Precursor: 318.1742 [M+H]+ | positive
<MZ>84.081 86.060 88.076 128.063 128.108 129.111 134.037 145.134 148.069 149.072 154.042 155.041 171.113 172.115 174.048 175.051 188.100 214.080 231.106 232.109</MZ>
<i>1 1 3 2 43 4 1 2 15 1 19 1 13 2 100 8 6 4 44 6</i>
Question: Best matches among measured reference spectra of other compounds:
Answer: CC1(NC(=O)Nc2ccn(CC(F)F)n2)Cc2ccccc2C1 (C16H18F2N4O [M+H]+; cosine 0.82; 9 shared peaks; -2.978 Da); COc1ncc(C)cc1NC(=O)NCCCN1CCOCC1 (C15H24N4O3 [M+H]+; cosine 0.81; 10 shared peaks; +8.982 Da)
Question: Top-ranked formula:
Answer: C13H21F2N5O2
Question: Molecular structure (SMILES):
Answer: CC(CNC(=O)Nc1ccn(CC(F)F)n1)N1CCOCC1
Question: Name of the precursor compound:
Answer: 3-[1-(2,2-difluoroethyl)-1H-pyrazol-3-yl]-1-[2-(morpholin-4-yl)propyl]urea
Question: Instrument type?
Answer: Bruker timsTOF Pro 2
Question: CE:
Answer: 40 eV
Question: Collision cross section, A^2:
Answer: 171.9
